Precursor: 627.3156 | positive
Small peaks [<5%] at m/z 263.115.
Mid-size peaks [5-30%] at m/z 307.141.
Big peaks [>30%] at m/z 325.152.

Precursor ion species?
[2M+Na]+
Which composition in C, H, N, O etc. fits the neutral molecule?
C17H22N2O3
Tentative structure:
c1c(C(=O)N2CCCC2(COC)C(N)=O)ccc2c1CCC2
Instrument:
Bruker timsTOF Pro 2
Which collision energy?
60 eV
Collision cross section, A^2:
254.2
